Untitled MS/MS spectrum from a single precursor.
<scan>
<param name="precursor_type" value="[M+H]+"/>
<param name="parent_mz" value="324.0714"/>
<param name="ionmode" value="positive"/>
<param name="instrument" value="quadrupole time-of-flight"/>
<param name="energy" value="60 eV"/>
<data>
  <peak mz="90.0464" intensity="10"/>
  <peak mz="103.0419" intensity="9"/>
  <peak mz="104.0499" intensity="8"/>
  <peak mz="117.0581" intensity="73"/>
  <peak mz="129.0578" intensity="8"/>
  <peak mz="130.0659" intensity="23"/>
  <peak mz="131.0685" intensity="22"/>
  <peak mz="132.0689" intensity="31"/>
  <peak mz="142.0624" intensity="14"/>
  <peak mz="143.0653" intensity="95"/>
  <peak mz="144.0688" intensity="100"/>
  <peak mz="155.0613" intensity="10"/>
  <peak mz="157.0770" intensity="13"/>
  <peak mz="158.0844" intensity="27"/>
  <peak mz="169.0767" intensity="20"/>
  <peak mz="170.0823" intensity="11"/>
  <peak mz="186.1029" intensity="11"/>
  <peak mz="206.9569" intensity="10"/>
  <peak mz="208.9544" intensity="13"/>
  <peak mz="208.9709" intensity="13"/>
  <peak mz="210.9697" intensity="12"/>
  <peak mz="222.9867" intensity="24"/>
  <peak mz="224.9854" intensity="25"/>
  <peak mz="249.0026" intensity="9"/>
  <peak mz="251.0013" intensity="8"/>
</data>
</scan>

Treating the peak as [M+H]+ leaves a neutral of 324.0714 - 1.0073 = 323.0641 Da.
Allowing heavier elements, C14H18BrN3O fits at +2.5 ppm (RDBE 7).
Explained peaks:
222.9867 C9H8BrN2+, loss of C5H11NO
208.9709 C8H6BrN2+, loss of C6H13NO
169.0767 C11H9N2+, loss of C3H10BrNO
158.0844 C10H10N2+, loss of C4H9BrNO
157.0770 C10H9N2+, loss of C4H10BrNO
144.0688 C9H8N2+, loss of C5H11BrNO
132.0689 C8H8N2+, loss of C6H11BrNO
Structure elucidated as CC(CO)N1CCN(c2ccc(Br)cc2C#N)CC1; its formula is C14H18BrN3O.
